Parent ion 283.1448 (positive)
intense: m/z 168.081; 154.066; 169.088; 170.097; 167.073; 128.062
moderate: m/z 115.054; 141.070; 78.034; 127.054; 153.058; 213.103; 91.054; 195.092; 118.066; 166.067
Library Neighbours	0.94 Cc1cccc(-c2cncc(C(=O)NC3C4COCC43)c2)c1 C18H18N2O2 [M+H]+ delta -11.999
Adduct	[M+H]+
Candidate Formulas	C14H19FN2O3 (-1.6 ppm), C8H20FN6O2P (+2.1 ppm), C17H18N2O2 (+2.5 ppm), C9H22N4O4S (+4.8 ppm), C14H22N2O2S (-9.5 ppm); 22 CHNOPSFCl formulas within 10 ppm
Formula	C17H18N2O2
Fragments	213.103 C13H13N2O+; 170.097 C12H12N+; 169.088 C12H11N+; 168.081 C12H10N+; 167.073 C12H9N+; 154.066 C11H8N+; 153.058 C11H7N+; 78.034 C5H4N+
Rdbe	10
Groups	amide; benzene ring; pyridine
Smiles	Cc1cccc(-c2cncc(C(=O)NC3CCOC3)c2)c1
Name	5-(3-methylphenyl)-N-(oxolan-3-yl)pyridine-3-carboxamide
Instrument	Bruker timsTOF Pro 2
Collision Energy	60 eV
Ccs	176.9
